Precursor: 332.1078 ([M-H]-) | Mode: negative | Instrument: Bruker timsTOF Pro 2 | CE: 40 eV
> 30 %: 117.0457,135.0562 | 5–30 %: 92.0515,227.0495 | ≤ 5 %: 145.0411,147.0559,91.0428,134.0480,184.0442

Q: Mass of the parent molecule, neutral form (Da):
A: 333.1147
Q: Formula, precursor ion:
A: C16H18N3O3S-
Q: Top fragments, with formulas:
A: 227.0495 C9H11N2O3S-; 147.0559 C8H7N2O-; 145.0411 C8H5N2O-; 135.0562 C7H7N2O-; 117.0457 C7H5N2-; 92.0515 C6H6N-
Q: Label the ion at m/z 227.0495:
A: C9H11N2O3S-
Q: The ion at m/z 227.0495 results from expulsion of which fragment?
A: C7H7N
Q: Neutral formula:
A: C16H19N3O3S
Q: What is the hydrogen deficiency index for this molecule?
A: 9
Q: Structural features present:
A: amide; aniline nitrogen; sulfonamide; benzene ring; pyridine
Q: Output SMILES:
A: c1cccc(C(=O)NCCc2ccccn2)c1NS(=O)(=O)CC
